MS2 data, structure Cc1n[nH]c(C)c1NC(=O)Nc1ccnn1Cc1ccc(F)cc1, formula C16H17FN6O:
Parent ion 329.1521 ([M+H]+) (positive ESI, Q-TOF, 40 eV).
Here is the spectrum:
Abundant (30-100%): 109.045 [C7H6F+], 138.067 [C6H8N3O+] | Less abundant (5-30%): 95.061 | Low abundance (0-5%): 83.029, 96.056 [C4H6N3+], 69.045 [C3H5N2+], 192.093 [C10H11FN3+], 121.041 [C6H5N2O+]
CCS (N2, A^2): 176.6
